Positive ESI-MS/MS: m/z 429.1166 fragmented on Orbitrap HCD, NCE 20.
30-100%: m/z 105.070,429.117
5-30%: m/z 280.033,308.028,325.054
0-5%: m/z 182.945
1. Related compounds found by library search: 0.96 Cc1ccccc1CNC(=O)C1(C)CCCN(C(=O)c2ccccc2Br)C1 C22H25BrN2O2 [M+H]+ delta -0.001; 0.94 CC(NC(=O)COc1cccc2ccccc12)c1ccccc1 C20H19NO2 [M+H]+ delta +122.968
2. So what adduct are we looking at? [M+H]+
3. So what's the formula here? C22H25BrN2O2
4. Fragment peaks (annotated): 325.054 C14H18BrN2O2+, 308.028 C14H15BrNO2+, 280.033 C13H15BrNO+, 105.070 C8H9+
5. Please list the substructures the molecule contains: amide; benzene ring; piperidine; aryl bromide
6. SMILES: Cc1ccc(CNC(=O)C2(C)CCCN(C(=O)c3cccc(Br)c3)C2)cc1
